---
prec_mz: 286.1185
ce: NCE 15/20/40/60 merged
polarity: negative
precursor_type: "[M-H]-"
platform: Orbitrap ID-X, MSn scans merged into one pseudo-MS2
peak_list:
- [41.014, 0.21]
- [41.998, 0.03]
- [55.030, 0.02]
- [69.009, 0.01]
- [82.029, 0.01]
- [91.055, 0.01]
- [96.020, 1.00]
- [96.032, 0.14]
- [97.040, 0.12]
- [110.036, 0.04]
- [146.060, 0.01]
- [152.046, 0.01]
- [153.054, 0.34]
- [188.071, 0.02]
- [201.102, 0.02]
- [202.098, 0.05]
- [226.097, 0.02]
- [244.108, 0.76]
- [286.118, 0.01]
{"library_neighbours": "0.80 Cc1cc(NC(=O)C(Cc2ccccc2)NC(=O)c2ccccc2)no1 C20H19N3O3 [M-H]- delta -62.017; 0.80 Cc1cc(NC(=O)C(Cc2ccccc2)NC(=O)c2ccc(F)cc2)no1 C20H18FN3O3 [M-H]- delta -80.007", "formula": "C15H17N3O3", "precursor_ion": "C15H16N3O3-", "fragments": "244.108 C13H14N3O2-, 202.098 C11H12N3O-, 153.054 C6H7N3O2-, 97.040 C4H5N2O-, 96.032 C4H4N2O-, 41.998 CNO-", "diagnostic_ions": "41.998 = cyanate", "smiles": "CC(=O)NC(Cc1ccccc1)C(=O)Nc1cc(C)on1"}
